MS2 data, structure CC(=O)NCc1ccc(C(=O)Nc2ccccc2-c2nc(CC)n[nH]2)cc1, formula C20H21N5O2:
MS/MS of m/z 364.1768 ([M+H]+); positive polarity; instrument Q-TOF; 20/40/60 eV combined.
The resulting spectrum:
79.0548=0.03 <C6H7+>,89.0390=0.07 <C7H5+>,106.0659=0.12 <C7H8N+>,134.0609=0.13 <C8H8NO+>,148.0766=0.03 <C9H10NO+>,176.0720=1.00 <C10H10NO2+>,346.1670=0.03 <C20H20N5O+>,364.1775=0.16 <C20H22N5O2+>
CCS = 179.1
